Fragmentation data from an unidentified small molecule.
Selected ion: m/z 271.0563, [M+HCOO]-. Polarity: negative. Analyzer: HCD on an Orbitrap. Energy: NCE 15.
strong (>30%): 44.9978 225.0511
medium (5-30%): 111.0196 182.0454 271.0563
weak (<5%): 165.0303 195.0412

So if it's [M+HCOO]-, the molecule itself is 271.0563 - 44.9982 = 226.0581 Da.
Searched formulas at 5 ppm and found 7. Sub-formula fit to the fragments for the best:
C12H15ClS -0.9 ppm, 60%
C10H11FN2OS +2.1 ppm, 68%
C7H12F2N2O2S -2.9 ppm, 95%
C9H10N2O5 -3.9 ppm, 99%
C5H6F4N6 -4.0 ppm, 95%
The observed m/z 182.0454 matches C8H8NO4-, which is contained in C9H10N2O5 and absent from C5H6F4N6.
Result: C9H10N2O5 explains the most MS/MS signal at -3.9 ppm, RDBE 6.
The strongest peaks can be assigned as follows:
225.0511 C9H9N2O5-, loss of formic acid from the adduct (CH2O2)
182.0454 C8H8NO4-, loss of C2H3NO3
111.0196 C4H3N2O2-, loss of C6H8O5
Observed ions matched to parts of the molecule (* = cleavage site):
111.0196 *Oc1nc(=O)ccn1*
Structure: O=c1ccn2c(n1)OC1C(O)C(CO)OC12 (C9H10N2O5).
Class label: Pyrimidines and pyrimidine derivatives
